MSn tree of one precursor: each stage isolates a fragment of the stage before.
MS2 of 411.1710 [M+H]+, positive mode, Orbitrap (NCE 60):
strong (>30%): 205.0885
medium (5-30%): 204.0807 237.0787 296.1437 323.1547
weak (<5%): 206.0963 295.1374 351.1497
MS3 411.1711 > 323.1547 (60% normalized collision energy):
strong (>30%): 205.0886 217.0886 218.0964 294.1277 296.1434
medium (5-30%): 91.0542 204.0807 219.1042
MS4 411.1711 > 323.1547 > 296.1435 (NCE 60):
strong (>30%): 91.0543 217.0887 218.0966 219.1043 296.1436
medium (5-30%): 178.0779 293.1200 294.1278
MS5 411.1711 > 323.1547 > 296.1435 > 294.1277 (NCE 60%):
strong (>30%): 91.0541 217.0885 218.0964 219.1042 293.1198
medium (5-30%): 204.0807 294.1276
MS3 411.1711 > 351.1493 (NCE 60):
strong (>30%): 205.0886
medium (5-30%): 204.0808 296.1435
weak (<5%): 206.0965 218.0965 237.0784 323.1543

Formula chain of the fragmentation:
C26H23N2O3+ -(C3H4O3)-> C23H19N2+ -(CHN)-> C22H18N+ -(H2)-> C22H16N+
C26H23N2O3+ -(C2H4O2)-> C24H19N2O+
Question: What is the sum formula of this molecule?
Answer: C26H22N2O3
Question: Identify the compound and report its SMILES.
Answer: COC(=O)C(Cc1ccccc1)NC(=O)c1cc(-c2ccccc2)nc2ccccc12
